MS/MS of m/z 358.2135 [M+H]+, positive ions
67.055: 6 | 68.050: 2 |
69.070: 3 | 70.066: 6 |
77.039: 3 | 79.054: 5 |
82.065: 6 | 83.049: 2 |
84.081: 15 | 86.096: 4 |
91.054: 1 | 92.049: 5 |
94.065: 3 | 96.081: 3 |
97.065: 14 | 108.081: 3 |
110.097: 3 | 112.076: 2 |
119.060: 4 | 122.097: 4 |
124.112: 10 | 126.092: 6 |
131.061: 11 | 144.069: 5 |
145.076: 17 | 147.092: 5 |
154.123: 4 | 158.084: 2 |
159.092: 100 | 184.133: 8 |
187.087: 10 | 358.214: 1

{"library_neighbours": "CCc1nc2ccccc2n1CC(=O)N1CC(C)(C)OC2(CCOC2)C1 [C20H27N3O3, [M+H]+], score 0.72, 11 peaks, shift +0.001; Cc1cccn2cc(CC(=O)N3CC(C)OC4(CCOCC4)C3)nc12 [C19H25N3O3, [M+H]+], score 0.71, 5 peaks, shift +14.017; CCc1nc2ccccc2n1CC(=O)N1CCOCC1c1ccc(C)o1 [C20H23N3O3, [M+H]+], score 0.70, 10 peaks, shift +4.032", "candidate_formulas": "C17H28FN3O4 (-0.5 ppm), C20H27N3O3 (+2.7 ppm), C15H25F2N7O (-7.4 ppm); 41 CHNOPSFCl formulas within 10 ppm", "formula": "C20H27N3O3", "fragments": "159.092 C10H11N2+; 145.076 C9H9N2+; 84.081 C5H10N+", "smiles": "n1c(CC)n(CC(=O)N2CC(C)OC3(CCOCC3)C2)c2ccccc12", "instrument": "Bruker timsTOF Pro 2", "collision_energy": "60 eV", "ccs": "191.3"}
